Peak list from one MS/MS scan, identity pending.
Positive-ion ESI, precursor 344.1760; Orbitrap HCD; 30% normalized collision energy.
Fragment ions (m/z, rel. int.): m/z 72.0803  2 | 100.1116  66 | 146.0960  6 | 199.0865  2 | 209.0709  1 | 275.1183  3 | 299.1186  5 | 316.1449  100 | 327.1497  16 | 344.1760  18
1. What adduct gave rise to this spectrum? [M+H]+
2. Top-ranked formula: C22H21N3O
3. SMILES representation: NC(=O)c1cnc(-c2ccc(C3(N)CCC3)cc2)c(-c2ccccc2)c1
4. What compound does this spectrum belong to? AZD-26
